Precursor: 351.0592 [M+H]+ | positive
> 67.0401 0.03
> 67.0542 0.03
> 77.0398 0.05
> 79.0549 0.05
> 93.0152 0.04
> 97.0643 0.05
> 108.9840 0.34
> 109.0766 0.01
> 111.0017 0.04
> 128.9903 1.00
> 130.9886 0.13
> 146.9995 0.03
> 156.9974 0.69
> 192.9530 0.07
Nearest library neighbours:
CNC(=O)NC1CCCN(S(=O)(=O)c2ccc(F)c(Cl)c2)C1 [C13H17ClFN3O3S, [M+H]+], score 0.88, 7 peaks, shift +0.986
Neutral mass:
350.0503
What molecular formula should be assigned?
C13H16ClFN2O4S
What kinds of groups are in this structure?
amide, sulfonamide, benzene ring, aryl fluoride, aryl chloride
Proposed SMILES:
NC(=O)C1(CNS(=O)(=O)c2ccc(F)c(Cl)c2)CCOCC1
Instrument:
Bruker timsTOF Pro 2
Collision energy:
60 eV
Collision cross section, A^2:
177.6
